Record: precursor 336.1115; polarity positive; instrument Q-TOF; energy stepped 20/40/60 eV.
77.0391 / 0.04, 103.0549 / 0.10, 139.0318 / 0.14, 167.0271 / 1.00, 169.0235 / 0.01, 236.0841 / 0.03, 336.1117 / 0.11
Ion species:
[M+H]+
Neutral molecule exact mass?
335.1037
Write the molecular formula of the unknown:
C16H18ClN3O3
Which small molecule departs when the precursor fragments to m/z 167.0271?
C7H11N3O2
What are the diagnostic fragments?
77.0391 = phenyl
Compound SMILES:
Cc1cc(Cl)c(C(=O)NC2COCC2Oc2cn[nH]c2)cc1C
